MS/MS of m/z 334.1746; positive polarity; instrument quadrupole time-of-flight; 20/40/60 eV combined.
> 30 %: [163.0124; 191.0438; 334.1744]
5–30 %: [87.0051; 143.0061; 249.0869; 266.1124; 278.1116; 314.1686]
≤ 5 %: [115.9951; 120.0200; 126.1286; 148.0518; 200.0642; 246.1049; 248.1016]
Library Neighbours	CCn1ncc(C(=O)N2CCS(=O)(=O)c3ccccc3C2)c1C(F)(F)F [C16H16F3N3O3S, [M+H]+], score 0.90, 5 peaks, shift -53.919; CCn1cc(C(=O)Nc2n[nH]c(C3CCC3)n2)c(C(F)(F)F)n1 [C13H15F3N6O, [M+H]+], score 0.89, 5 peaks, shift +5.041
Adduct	[M+H]+
Candidate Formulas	C15H22F3N3O2 (+2.7 ppm), C14H27ClF3NO2 (-2.8 ppm), C13H27N5OS2 (+4.9 ppm); 33 CHNOPSFCl formulas within 10 ppm
Formula	C15H22F3N3O2
Neutral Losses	FH (hydrogen fluoride) to 314.1686
Smiles	CCn1cc(C(=O)N2CCCOC(C(C)C)C2)c(C(F)(F)F)n1
Name	4-[1-ethyl-3-(trifluoromethyl)-1H-pyrazole-4-carbonyl]-2-(propan-2-yl)-1,4-oxazepane
